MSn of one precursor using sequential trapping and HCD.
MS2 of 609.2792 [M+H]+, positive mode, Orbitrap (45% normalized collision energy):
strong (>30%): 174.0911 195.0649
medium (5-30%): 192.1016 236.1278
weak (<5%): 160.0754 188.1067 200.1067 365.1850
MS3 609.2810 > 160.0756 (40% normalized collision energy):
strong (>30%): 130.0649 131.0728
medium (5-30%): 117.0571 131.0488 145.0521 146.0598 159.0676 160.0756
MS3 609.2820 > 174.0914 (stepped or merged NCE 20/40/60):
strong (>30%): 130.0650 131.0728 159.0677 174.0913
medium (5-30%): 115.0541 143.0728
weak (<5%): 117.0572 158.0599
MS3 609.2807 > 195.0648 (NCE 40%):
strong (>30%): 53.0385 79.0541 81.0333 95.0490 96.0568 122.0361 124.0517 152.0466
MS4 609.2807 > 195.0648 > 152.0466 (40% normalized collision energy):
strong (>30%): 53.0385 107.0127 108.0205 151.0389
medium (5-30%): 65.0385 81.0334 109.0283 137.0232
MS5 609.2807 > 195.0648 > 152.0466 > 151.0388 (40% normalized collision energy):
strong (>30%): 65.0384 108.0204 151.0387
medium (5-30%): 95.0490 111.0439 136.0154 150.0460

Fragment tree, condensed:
C33H41N2O9+ -(C23H31NO8)-> C10H10NO+
C33H41N2O9+ -(C22H29NO8)-> C11H12NO+
C33H41N2O9+ -(C23H30N2O5)-> C10H11O4+ -(C2H3O)-> C8H8O3+ -(H)-> C8H7O3+
formula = C33H40N2O9
class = Alkaloids and derivatives / Yohimbine alkaloids
name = reserpine
smiles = COC1C(OC(=O)c2cc(OC)c(OC)c(OC)c2)CC2CN3CCc4c([nH]c5cc(OC)ccc45)C3CC2C1C(=O)OC
